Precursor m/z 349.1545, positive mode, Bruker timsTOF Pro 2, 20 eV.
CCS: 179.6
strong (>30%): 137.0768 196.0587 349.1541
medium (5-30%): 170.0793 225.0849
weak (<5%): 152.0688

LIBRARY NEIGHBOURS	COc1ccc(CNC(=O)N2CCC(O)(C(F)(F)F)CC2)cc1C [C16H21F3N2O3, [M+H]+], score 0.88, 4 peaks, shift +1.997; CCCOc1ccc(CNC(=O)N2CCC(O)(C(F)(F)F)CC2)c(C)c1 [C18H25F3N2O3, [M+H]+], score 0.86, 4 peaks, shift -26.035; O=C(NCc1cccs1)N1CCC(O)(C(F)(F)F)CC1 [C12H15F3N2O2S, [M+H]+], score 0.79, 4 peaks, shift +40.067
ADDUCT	[M+H]+
FORMULA	C16H20F4N2O2
PRECURSOR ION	C16H21F4N2O2+
RDBE	6
SMILES	Cc1cc(CNC(=O)N2CCC(O)(C(F)(F)F)CC2)cc(C)c1F
